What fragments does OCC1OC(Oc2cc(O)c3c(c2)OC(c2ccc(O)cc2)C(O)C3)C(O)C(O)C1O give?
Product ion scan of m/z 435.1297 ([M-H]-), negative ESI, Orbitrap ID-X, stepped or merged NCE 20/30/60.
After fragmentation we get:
81.0342 34
93.0342 66
95.0499 56
97.0292 265
123.0448 54
125.0240 52
133.0292 44
134.0369 26
135.0449 59
137.0240 104
138.0318 33
139.0397 42
161.0239 24
166.0269 24
187.0758 65
189.0551 77
205.0861 83
229.0856 47
273.0753 999
297.0752 62
